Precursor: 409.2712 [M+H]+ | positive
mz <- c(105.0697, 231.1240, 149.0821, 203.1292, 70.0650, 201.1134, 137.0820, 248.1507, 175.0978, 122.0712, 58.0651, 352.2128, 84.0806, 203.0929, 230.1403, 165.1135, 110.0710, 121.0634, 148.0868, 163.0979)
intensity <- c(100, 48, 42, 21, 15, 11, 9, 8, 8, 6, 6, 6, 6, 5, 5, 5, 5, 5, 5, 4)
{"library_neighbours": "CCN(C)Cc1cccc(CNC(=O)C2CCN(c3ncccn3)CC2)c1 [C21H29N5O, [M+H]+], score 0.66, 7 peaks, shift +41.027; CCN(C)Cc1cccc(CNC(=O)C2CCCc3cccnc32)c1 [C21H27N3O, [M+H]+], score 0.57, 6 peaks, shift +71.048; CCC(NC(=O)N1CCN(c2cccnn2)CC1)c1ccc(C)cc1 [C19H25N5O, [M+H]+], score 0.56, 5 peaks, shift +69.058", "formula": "C23H32N6O", "precursor_ion": "C23H33N6O+", "fragments": "248.1507 C12H18N5O+; 231.1240 C12H15N4O+; 203.1292 C11H15N4+; 201.1134 C11H13N4+; 149.0821 C7H9N4+; 137.0820 C6H9N4+; 105.0697 C8H9+; 70.0650 C4H8N+", "smiles": "CC(NC(=O)C1CCN(c2cncnc2N2CCN(C)CC2)CC1)c1ccccc1", "instrument": "Orbitrap ID-X", "collision_energy": "NCE 60"}
